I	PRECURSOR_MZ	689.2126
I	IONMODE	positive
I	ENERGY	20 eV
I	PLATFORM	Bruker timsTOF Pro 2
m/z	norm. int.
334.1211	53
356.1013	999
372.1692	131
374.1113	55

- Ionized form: [2M+Na]+
- What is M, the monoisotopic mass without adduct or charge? 333.1113
- Suggest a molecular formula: C19H15N3O3
- double_bond_equivalents: 14
